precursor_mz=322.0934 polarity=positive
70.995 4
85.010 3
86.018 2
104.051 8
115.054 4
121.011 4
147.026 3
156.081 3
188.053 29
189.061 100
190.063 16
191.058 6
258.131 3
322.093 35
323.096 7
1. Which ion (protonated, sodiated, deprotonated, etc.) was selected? [M+H]+
2. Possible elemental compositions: C8H12F5N5O3 (+0.3 ppm), C16H19NO2S2 (+1.3 ppm), C12H15F3N3O2P (+2.3 ppm), C11H19F4NOS2 (+5.3 ppm), C10H13F2N5O5 (-7.3 ppm); 61 CHNOPSFCl formulas within 10 ppm
3. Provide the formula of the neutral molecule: C16H19NO2S2
4. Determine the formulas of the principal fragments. 189.061 C11H11NS+, 188.053 C11H10NS+, 70.995 C3H3S+
5. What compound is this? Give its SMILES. S(=O)(=O)(Cc1sc(-c2ccccc2)nc1C)C1CCCC1
6. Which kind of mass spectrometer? Bruker timsTOF Pro 2
7. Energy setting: 20/40/60 eV combined
8. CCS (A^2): 176.6
